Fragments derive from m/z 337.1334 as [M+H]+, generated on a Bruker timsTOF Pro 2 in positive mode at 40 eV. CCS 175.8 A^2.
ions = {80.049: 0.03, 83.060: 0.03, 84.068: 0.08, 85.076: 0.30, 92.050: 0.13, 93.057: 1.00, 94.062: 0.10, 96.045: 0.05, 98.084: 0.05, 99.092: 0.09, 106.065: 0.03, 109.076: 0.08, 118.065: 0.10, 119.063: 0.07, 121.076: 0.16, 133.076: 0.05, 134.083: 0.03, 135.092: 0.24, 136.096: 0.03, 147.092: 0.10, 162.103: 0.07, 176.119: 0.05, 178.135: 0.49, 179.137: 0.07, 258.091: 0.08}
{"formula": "C15H20N4O3S", "name": "1-[(5-methyl-1,2-oxazol-3-yl)methanesulfonyl]-4-[(pyridin-2-yl)methyl]piperazine", "smiles": "C(c1cc(C)on1)S(=O)(=O)N1CCN(Cc2ccccn2)CC1"}
